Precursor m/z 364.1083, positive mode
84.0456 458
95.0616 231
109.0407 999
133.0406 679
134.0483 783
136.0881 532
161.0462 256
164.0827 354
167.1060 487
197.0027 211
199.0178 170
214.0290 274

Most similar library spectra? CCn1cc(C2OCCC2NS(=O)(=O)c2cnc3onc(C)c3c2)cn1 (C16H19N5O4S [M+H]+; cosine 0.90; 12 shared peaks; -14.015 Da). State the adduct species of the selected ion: [M+H]+. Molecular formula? C15H17N5O4S. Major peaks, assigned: 197.0027 C7H5N2O3S+; 164.0827 C8H10N3O+; 136.0881 C7H10N3+; 133.0406 C7H5N2O+; 109.0407 C5H5N2O+; 95.0616 C5H7N2+; 84.0456 C4H6NO+. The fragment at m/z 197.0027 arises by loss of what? C8H13N3O. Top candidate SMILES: Cc1noc2ncc(S(=O)(=O)NC3CCOC3c3cnn(C)c3)cc12. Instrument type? Bruker timsTOF Pro 2. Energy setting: 40 eV. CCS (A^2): 188.2.
